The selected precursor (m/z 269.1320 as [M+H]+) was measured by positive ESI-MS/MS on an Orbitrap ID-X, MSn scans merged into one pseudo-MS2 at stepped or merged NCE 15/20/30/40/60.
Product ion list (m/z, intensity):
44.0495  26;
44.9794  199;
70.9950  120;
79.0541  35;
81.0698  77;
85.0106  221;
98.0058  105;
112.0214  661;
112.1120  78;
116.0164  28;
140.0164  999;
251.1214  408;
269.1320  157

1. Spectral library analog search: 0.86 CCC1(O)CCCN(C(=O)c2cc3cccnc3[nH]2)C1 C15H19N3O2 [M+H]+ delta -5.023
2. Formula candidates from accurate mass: C13H20N2O2S (+0.7 ppm), C21H16 (-1.8 ppm), C8H15F3N6O (-4.6 ppm), C10H18F2N2O4 (+4.7 ppm); 10 CHNOPSFCl formulas within 5 ppm
3. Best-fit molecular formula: C13H20N2O2S
4. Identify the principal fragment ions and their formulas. 251.1214 C13H19N2OS+; 140.0164 C6H6NOS+; 112.1120 C7H14N+; 112.0214 C5H6NS+; 98.0058 C4H4NS+; 81.0698 C6H9+; 79.0541 C6H7+
5. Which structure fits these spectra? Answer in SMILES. CN(CC1(O)CCCC1)C(=O)CCc1cscn1
